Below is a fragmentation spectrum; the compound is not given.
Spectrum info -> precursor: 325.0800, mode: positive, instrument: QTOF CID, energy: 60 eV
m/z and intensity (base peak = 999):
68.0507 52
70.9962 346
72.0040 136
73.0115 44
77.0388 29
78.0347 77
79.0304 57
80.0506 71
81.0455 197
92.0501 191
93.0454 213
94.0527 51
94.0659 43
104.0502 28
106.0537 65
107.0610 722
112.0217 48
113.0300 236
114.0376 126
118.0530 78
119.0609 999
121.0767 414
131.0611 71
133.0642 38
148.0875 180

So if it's [M+H]+, the molecule itself is 325.0800 - 1.0073 = 324.0727 Da.
Neutral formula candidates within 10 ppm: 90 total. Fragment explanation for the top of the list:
C8H11F3N8OS -0.4 ppm, 100%
C11H10F2N8S +3.1 ppm, 100%
C13H16N4O2S2 +3.9 ppm, 100%
Product-ion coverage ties C13H16N4O2S2 with C11H10F2N8S; formula assigned as C13H16N4O2S2 (+3.9 ppm, RDBE 8).
Candidate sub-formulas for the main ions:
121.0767 C7H9N2+, loss of C6H8N2O2S2
119.0609 C7H7N2+, loss of C6H10N2O2S2
113.0300 C5H7NS+, loss of C8H10N3O2S
107.0610 C6H7N2+, loss of C7H10N2O2S2
93.0454 C5H5N2+, loss of C8H12N2O2S2
92.0501 C6H6N+, loss of C7H11N3O2S2
81.0455 C4H5N2+, loss of C9H12N2O2S2
Record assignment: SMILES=Cc1nc(C)c(S(=O)(=O)N2CCC(c3cnccn3)C2)s1; formula=C13H16N4O2S2
